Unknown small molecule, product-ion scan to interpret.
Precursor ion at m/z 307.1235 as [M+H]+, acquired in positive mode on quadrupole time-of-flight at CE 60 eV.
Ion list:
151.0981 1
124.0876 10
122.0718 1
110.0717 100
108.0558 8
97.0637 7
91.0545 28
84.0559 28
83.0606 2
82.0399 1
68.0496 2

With [M+H]+ as the ion type, we get M = 307.1235 - 1.0073 = 306.1162.
Elemental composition C14H18N4O2S (+3.8 ppm, RDBE 8), picked from 44 formulas within 10 ppm.
Can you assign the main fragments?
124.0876 C6H10N3+, loss of C8H9NO2S
110.0717 C5H8N3+, loss of C9H11NO2S
108.0558 C5H6N3+, loss of C9H13NO2S
91.0545 C7H7+, loss of C7H12N4O2S
84.0559 C3H6N3+, loss of C11H13NO2S
Record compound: 4-methyl-3-[1-(3-methylbenzenesulfonyl)pyrrolidin-3-yl]-4H-1,2,4-triazole [C14H18N4O2S] Cc1cccc(S(=O)(=O)N2CCC(c3nncn3C)C2)c1
